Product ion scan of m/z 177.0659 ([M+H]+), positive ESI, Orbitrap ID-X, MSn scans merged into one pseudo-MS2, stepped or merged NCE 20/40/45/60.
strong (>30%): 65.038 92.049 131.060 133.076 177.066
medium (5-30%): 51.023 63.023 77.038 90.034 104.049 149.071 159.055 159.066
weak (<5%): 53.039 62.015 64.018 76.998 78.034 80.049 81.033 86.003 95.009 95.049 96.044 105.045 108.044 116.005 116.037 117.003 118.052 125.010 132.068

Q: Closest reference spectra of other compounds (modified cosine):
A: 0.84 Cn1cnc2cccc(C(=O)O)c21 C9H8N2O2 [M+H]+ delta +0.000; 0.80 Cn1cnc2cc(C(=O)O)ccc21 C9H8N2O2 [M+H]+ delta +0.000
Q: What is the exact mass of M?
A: 176.0586
Q: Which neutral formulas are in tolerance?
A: C9H8N2O2 (+0.3 ppm)
Q: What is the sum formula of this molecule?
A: C9H8N2O2
Q: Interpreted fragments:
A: 159.055 C9H7N2O+; 149.071 C8H9N2O+; 133.076 C8H9N2+; 132.068 C8H8N2+; 131.060 C8H7N2+; 77.038 C6H5+
Q: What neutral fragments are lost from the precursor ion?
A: H2O (water) to 159.055, CO (carbon monoxide) to 149.071, CO2 (carbon dioxide) to 133.076, CH2O2 (formic acid (or H2O + CO)) to 131.060
Q: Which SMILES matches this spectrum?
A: Cc1nc2ccc(C(=O)O)cc2[nH]1
